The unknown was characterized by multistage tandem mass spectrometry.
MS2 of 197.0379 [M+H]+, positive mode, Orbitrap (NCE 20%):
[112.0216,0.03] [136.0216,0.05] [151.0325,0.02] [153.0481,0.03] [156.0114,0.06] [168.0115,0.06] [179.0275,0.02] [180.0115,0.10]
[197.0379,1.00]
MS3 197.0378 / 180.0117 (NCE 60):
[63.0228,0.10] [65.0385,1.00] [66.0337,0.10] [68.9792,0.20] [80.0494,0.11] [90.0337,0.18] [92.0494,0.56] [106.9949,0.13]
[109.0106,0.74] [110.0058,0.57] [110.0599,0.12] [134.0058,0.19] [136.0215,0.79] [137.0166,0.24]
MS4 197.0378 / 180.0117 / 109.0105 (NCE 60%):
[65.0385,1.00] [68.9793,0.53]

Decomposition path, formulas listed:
C8H9N2O2S+, minus H3N gives C8H6NO2S+
Proposed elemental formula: C8H8N2O2S. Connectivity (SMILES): Cc1nn(C)c2sc(C(=O)O)cc12. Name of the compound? 1,3-dimethyl-1H-thieno[2,3-c]pyrazole-5-carboxylic acid.
